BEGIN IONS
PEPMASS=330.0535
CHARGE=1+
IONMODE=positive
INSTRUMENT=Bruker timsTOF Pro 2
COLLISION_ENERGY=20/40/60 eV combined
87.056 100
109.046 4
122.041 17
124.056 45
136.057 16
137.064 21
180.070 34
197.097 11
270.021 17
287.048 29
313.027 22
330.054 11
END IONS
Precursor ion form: [M+H]+
Q: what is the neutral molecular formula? C10H11F4N3O3S
Detected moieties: aniline nitrogen, urea, benzene ring, trifluoromethyl, aryl fluoride
Inferred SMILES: NC(=O)NCCNc1ccc(F)cc1S(=O)(=O)C(F)(F)F
